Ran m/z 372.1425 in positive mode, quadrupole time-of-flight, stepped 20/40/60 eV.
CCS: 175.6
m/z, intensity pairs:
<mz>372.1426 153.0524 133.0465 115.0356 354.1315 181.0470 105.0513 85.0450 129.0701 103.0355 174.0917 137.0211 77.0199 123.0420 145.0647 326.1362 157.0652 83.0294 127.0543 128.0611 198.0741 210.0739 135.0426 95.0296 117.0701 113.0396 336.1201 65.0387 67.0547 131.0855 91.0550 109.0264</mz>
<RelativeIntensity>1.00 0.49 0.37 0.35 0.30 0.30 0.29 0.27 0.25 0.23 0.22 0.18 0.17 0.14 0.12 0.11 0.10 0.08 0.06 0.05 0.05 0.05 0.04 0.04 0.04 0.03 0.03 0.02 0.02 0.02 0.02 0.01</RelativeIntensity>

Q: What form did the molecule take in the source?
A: [M+H]+
Q: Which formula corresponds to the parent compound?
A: C18H20F3NO4
Q: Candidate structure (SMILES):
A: O=C(O)C1CN(C(=O)C2(C(F)(F)F)CCOCC2)CC1c1ccccc1
